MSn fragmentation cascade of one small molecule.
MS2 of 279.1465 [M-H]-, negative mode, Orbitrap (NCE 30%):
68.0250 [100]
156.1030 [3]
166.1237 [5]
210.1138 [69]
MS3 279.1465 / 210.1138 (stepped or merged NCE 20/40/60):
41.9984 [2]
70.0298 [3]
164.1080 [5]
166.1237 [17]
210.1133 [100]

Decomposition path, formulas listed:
C13H19N4O3-, minus C2H3N3 gives C11H16NO3-
- State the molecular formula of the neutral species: C13H20N4O3
- Structure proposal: O=C(O)CCC1CCCN(C(=O)CCn2cncn2)C1
